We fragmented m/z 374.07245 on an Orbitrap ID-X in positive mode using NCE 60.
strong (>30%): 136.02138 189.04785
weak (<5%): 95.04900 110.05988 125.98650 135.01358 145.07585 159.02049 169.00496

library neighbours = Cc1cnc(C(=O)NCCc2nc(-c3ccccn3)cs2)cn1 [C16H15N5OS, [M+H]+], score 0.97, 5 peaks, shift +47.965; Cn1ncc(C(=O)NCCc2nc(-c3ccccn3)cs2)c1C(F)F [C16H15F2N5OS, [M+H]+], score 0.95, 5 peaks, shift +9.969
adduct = [M+H]+
neutral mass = 373.0652
formula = C18H16ClN3O2S
smiles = COc1cc(Cl)cc(C(=O)NCCc2nc(-c3ccccn3)cs2)c1
